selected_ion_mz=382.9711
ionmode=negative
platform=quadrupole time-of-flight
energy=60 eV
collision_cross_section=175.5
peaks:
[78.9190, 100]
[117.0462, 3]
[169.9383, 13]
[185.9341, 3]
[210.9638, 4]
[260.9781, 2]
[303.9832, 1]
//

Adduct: [M-H]-
Formula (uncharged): C14H13BrN2O4S
Anyone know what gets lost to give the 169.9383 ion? C8H9N2O3S
Resolved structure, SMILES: COc1cc(S(=O)(=O)Nc2ccccc2C(N)=O)ccc1Br
Compound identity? 2-(4-bromo-3-methoxybenzenesulfonamido)benzamide
